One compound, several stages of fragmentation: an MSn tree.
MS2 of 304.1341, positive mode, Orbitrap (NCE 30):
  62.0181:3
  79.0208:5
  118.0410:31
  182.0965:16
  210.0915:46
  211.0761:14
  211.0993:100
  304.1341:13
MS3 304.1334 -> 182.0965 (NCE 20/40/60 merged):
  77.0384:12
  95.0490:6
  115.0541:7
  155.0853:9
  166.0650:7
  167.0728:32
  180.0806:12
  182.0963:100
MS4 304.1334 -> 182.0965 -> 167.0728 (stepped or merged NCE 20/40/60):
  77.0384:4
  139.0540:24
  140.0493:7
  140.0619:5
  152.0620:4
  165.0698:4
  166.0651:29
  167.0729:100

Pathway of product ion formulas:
C20H18NO2+ -(C7H6O2)-> C13H12N+ -(CH3)-> C12H9N+
Q: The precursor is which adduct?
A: [M+H]+
Q: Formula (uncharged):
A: C20H17NO2
Q: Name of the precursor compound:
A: 4-(phenoxymethyl)-N-phenylbenzamide
Q: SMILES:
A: c1ccccc1NC(=O)c1ccc(COc2ccccc2)cc1
